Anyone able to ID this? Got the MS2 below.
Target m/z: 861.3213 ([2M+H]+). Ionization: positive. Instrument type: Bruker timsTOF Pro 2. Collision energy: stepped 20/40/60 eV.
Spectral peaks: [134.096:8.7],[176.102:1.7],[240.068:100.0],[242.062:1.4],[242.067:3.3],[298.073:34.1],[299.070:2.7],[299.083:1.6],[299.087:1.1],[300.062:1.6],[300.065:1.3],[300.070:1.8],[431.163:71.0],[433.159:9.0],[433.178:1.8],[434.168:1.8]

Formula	C22H26N2O5S
Smiles	CCN(CC)S(=O)(=O)c1ccc(C(=O)OCC(=O)N2CCCc3ccccc32)cc1
